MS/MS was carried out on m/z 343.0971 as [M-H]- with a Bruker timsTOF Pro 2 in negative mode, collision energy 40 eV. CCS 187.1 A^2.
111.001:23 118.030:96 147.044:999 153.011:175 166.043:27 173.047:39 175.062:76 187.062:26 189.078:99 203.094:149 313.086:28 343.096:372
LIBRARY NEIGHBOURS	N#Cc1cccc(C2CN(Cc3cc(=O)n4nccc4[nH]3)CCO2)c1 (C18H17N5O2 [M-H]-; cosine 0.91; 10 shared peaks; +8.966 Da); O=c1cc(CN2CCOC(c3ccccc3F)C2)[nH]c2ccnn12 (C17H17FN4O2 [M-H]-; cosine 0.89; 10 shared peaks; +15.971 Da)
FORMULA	C17H17ClN4O2
PRECURSOR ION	C17H16ClN4O2-
FRAGMENTS	203.094 C10H11N4O-; 189.078 C9H9N4O-; 175.062 C8H7N4O-; 173.047 C8H5N4O-; 153.011 C8H6ClO-
SMILES	O=c1cc(CN2CCOC(c3ccc(Cl)cc3)C2)[nH]c2ccnn12
